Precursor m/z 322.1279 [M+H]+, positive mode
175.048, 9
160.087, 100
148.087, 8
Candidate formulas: C15H14F3N5 (+1.5 ppm), C12H21ClFN5S (+5.0 ppm), C13H20FNO7 (-5.5 ppm), C8H19F3N5O3P (+8.9 ppm); 47 CHNOPSFCl formulas within 10 ppm
Which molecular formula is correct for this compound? C15H14F3N5
What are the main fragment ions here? 175.048 C7H6F3N2+, 160.087 C9H10N3+, 148.087 C8H10N3+
In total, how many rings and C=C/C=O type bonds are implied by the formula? 10
Compound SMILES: Cc1nn(C)c2ncc(CNc3cc(C(F)(F)F)ccn3)cc12
Assigned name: N-({1,3-dimethyl-1H-pyrazolo[3,4-b]pyridin-5-yl}methyl)-4-(trifluoromethyl)pyridin-2-amine
Instrument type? Bruker timsTOF Pro 2
Collision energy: 40 eV
CCS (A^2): 174.8
